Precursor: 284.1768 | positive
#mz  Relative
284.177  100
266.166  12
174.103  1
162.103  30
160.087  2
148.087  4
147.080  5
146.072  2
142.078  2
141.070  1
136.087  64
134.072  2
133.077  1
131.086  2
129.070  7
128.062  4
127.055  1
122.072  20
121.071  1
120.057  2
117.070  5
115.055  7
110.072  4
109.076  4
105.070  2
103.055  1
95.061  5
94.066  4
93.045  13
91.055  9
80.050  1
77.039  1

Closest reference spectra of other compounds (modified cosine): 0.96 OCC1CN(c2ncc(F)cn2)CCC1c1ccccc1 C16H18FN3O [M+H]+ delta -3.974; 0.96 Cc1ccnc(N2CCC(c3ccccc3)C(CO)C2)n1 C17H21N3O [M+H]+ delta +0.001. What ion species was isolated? [M+H]+. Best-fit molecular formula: C17H21N3O. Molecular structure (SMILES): Cc1cnc(N2CCC(c3ccccc3)C(CO)C2)nc1. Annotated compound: [(3R,4R)-1-(5-methylpyrimidin-2-yl)-4-phenylpiperidin-3-yl]methanol. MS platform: Bruker timsTOF Pro 2. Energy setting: 20/40/60 eV combined. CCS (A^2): 166.9.
